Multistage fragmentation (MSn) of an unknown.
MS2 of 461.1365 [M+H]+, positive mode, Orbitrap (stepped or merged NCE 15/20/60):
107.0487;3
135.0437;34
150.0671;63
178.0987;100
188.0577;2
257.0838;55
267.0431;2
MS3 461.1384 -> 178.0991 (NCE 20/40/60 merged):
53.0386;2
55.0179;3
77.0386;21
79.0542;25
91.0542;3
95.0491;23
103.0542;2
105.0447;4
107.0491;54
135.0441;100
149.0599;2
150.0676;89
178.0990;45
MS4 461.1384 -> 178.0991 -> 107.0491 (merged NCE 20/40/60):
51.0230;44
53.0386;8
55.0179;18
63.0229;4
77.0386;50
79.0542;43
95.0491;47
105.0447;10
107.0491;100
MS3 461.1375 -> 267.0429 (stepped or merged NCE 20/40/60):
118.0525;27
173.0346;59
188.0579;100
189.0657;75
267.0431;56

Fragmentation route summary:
C22H25N2O7S+ -(C11H11N2O5S)-> C11H14O2+ -(C4H7O)-> C7H7O+
C22H25N2O7S+ -(C11H14O3)-> C11H11N2O4S+
Question: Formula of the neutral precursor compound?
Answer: C22H24N2O7S
Question: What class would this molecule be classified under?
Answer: Isoindoles and derivatives / Isoindolines
Question: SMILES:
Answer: CCOc1cc(C(CS(C)(=O)=O)N2C(=O)c3cccc(NC(C)=O)c3C2=O)ccc1OC
Question: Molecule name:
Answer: Apremilast
